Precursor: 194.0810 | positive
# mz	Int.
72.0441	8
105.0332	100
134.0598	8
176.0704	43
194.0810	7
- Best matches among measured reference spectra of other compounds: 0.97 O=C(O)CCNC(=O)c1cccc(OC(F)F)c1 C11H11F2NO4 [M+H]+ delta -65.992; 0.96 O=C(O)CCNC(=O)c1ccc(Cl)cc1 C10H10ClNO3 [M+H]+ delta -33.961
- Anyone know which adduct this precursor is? [M+H]+
- Predicted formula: C10H11NO3
- Give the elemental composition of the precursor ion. C10H12NO3+
- Assigned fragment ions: 176.0704 C10H10NO2+, 105.0332 C7H5O+, 72.0441 C3H6NO+
- Which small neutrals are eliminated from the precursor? H2O (water) to 176.0704
- Compound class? Benzene and substituted derivatives
- Functional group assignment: carboxylic acid, amide, benzene ring
- Top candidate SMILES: O=C(O)CCNC(=O)c1ccccc1
- Which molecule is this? Betamipron
- Which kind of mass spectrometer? Orbitrap ID-X
- CE: NCE 15%
